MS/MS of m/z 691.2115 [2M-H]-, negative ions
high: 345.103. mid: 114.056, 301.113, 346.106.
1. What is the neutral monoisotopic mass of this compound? 346.1100
2. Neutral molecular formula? C16H18N4O3S
3. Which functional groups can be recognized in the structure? carboxylic acid, urea, benzene ring, pyrrolidine
4. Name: 1-{[5-(3,5-dimethylphenyl)-1,3,4-thiadiazol-2-yl]carbamoyl}pyrrolidine-3-carboxylic acid
5. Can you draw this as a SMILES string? Cc1cc(C)cc(-c2nnc(NC(=O)N3CCC(C(=O)O)C3)s2)c1
6. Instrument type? Bruker timsTOF Pro 2
7. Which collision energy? 20 eV
8. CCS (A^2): 261.6
